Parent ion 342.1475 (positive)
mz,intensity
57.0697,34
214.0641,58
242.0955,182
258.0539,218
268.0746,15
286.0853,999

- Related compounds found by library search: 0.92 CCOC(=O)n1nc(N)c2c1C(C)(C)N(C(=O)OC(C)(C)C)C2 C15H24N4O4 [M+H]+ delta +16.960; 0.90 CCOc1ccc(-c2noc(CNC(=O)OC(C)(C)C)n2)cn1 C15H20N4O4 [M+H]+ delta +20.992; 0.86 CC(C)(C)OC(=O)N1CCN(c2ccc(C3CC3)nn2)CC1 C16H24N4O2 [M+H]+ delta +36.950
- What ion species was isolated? [M+H]+
- Formulas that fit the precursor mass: C15H23N3O4S (-2.1 ppm), C21H18F3N (+3.2 ppm), C19H15N7 (+3.9 ppm); 27 CHNOPSFCl formulas within 5 ppm
- What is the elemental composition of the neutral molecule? C15H23N3O4S
- Identify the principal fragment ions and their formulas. 286.0853 C11H16N3O4S+, 258.0539 C9H12N3O4S+, 242.0955 C10H16N3O2S+
- Which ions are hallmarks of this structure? 57.0697 = butyl cation
- Any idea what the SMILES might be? CCOC(=O)c1csc(N2CCN(C(=O)OC(C)(C)C)CC2)n1
- Which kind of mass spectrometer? Orbitrap ID-X
- Energy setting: NCE 20%
